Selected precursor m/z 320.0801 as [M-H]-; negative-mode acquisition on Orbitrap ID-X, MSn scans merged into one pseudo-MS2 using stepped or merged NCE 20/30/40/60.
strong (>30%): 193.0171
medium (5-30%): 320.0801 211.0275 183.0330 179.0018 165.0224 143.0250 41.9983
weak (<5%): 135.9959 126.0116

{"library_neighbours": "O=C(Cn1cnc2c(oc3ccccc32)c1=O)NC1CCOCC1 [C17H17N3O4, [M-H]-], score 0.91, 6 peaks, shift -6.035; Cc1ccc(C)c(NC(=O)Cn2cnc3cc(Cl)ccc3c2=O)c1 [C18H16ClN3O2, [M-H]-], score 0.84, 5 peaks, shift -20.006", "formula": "C15H16ClN3O3", "smiles": "O=C(Cn1cnc2cc(Cl)ccc2c1=O)NCC1CCCO1"}
